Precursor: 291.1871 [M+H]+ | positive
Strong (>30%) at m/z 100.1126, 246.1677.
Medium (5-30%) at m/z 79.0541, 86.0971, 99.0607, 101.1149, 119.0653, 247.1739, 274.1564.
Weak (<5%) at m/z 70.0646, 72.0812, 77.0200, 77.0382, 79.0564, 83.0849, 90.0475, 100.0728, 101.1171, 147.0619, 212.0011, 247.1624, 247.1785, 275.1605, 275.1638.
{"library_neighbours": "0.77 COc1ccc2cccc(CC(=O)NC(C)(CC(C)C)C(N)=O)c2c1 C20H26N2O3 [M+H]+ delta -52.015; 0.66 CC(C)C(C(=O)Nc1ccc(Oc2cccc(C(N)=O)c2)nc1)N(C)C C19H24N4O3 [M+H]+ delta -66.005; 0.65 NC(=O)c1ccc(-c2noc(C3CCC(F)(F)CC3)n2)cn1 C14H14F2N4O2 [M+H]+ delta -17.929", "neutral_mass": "290.1806", "formula": "C14H24F2N2O2", "fragments": "246.1677 C13H22F2NO+; 119.0653 C6H9F2+; 100.1126 C6H14N+; 99.0607 C6H8F+; 86.0971 C5H12N+; 83.0849 C6H11+; 79.0541 C6H7+; 77.0382 C6H5+", "neutral_losses": "CH3NO (formamide (or NH3 + CO)) to 246.1677", "groups": "amide", "smiles": "CCC(NC(=O)C1CCC(F)(F)CC1)(C(N)=O)C(C)C", "name": "2-[(4,4-difluorocyclohexyl)formamido]-2-ethyl-3-methylbutanamide", "instrument": "Bruker timsTOF Pro 2", "collision_energy": "20/40/60 eV combined", "ccs": "166.1"}
